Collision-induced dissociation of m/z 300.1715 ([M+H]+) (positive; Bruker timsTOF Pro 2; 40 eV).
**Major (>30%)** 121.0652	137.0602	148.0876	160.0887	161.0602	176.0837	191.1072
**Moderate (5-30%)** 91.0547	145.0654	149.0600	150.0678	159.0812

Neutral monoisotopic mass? 299.1634
Which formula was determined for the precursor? C17H22N3O2+
Which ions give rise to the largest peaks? 191.1072 C12H15O2+; 160.0887 C9H10N3+; 121.0652 C8H9O+
What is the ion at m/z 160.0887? C9H10N3+
Anyone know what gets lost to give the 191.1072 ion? C5H7N3
Which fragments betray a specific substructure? 91.0547 = benzyl/tropylium
State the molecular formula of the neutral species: C17H21N3O2
Sum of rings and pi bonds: 9
Which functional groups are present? methoxy; tertiary amine; benzene ring; pyrrolidine; pyrimidine
Inferred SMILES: c1ccnc(CN2CCCC2c2cc(OC)ccc2OC)n1
